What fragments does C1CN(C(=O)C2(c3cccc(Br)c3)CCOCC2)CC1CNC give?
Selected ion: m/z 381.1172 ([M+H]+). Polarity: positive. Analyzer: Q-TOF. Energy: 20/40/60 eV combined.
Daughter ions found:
big peaks [30-100%] at m/z 239.0073, 381.1186.
mid-size peaks [5-30%] at m/z 104.0626, 116.0618, 129.0708, 130.0782, 142.0782, 168.9652, 182.9810, 194.9811, 208.9961, 220.9971.
Ion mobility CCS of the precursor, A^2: 176.6
